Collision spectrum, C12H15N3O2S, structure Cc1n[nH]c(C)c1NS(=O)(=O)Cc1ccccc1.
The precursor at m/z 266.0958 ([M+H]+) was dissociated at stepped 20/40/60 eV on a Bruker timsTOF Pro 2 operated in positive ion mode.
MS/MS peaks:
<mzs>70.053 91.055 110.072 111.080 158.039 185.108 202.134 266.096</mzs>
<intensities>38 37 9 100 33 4 9 98</intensities>
<label>"" "C7H7+" "C5H8N3+" "" "C5H8N3OS+" "" "" "C12H16N3O2S+"</label>
